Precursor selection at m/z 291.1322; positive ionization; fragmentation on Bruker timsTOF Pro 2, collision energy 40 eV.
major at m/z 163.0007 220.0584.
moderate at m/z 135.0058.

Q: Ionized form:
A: [M+H]+
Q: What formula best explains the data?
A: C13H17F3N2O2
Q: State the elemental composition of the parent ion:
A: C13H18F3N2O2+
Q: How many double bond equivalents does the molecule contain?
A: 5
Q: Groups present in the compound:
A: amide, tertiary amine, pyrrolidine, furan, trifluoromethyl
Q: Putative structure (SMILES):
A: CN(CCN1CCCC1)C(=O)c1ccoc1C(F)(F)F
